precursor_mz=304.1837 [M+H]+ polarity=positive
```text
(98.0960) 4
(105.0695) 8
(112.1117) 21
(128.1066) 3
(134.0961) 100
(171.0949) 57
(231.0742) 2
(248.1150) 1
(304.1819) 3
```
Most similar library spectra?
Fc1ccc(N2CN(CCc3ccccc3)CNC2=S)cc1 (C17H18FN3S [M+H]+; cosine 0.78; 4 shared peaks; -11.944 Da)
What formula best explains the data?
C17H25N3S
Give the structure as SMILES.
S=C1NCN(CCc2ccccc2)CN1C1CCCCC1
Instrument:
Orbitrap ID-X
Collision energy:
NCE 20
